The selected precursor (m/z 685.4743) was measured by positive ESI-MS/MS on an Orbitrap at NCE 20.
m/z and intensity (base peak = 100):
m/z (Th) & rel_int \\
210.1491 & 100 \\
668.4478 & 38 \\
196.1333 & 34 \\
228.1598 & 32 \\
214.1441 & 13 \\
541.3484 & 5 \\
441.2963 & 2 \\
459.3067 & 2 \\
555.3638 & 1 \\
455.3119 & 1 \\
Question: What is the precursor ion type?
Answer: [M+NH4]+
Question: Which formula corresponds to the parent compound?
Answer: C35H61N3O9
Question: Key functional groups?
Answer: lactone, lactam
Question: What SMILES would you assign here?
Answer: CCC(C)C1C(=O)OC(C(C)C)C(=O)N(C)C(C(C)C)C(=O)OC(C(C)C)C(=O)N(C)C(C(C)C)C(=O)OC(CC(C)C)C(=O)N1C
